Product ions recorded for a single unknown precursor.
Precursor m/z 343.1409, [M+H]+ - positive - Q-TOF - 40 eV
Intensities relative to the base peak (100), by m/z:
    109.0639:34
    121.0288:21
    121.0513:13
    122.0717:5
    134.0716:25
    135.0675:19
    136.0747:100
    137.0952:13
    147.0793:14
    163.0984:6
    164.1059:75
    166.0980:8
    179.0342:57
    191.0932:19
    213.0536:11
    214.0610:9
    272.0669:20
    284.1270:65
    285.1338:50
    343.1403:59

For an [M+H]+ ion, the uncharged species has mass 343.1409 - 1.0073 = 342.1336 Da.
At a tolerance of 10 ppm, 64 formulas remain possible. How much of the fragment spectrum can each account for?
C10H18N10O2S +0.4 ppm, 98%
C17H18N4O4 +2.4 ppm, 100%
C15H23N2O5P -2.4 ppm, 98%
C15H20F2N4OS +3.0 ppm, 100%
Coverage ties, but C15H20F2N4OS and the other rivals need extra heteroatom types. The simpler C17H18N4O4 is right (+2.4 ppm; RDBE 11).
Key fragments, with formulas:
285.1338 C15H17N4O2+, loss of C2H2O2
272.0669 C13H10N3O4+, loss of pyrrolidine (C4H9N)
179.0342 C9H7O4+, loss of C8H12N4
136.0747 C8H10NO+, loss of C9H9N3O3
134.0716 C7H8N3+, loss of C10H11NO4
121.0288 C7H5O2+, loss of C10H14N4O2
109.0639 C7H9O+, loss of C10H10N4O3
Note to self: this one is O(CC(=O)O)c1ccc(C(=O)Nc2cncnc2N2CCCC2)cc1, C17H18N4O4.
